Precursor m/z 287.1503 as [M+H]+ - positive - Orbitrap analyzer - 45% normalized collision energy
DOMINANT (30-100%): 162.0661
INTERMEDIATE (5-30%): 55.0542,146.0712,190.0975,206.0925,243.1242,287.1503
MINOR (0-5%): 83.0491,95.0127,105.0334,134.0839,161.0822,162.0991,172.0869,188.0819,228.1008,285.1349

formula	C15H18N4O2
smiles	CC1(c2nc(-c3ccnc(N4CCOCC4)c3)no2)CC1
